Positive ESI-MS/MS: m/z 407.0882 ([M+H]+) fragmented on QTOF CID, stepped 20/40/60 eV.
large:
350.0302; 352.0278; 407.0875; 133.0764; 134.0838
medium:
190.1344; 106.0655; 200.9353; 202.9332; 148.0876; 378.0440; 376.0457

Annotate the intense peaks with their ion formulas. 350.0302 C15H14BrFN3O+; 200.9353 C7H3BrFO+; 190.1344 C11H16N3+; 134.0838 C8H10N2+; 133.0764 C8H9N2+. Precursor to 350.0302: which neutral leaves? C3H7N. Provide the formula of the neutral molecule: C18H20BrFN4O. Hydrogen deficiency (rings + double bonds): 10. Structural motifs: amide; tertiary amine; aniline nitrogen; benzene ring; pyridine; piperazine; aryl fluoride. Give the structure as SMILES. CN1CCN(c2ccc(CNC(=O)c3cc(Br)ccc3F)cn2)CC1. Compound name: 5-bromo-2-fluoro-N-{[6-(4-methylpiperazin-1-yl)pyridin-3-yl]methyl}benzamide.
